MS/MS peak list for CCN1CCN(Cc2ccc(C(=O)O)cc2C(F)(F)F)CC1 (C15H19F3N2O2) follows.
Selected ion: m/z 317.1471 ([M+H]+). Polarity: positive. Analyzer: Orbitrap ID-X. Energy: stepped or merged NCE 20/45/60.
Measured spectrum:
57.0570 = 4.7;
58.0648 = 21.9;
71.0725 = 3.2;
72.0803 = 54.6;
99.0912 = 12.4;
114.1146 = 3.4;
203.0314 = 4.6;
317.1471 = 100.0
